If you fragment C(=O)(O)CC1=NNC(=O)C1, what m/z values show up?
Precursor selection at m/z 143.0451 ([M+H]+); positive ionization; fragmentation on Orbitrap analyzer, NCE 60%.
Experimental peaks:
42.0337 : 5 = C2H4N+ / 44.0130 : 3 = CH2NO+ / 54.0336 : 2 = C3H4N+ / 55.0176 : 15 / 67.0175 : 100 = C4H3O+ / 69.0444 : 5 = C3H5N2+ / 97.0393 : 95 = C4H5N2O+ / 115.0499 : 49 = C4H7N2O2+
